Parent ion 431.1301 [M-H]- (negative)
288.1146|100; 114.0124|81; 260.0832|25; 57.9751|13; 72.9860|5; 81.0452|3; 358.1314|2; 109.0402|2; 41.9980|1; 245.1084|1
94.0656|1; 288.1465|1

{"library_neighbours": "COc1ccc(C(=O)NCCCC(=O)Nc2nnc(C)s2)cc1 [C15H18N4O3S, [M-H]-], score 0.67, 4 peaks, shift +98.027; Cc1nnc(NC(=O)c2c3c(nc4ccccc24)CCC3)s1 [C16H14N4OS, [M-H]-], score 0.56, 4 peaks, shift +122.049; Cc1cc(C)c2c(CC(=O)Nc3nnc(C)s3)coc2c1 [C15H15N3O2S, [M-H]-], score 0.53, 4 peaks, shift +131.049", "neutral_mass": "432.1380", "formula": "C19H21FN6O3S", "rdbe": "12", "smiles": "Cc1nnc(NC(=O)CN2CCC3(CC2)NC(=O)N(Cc2ccc(F)cc2)C3=O)s1", "instrument": "Orbitrap ID-X", "collision_energy": "NCE 45"}
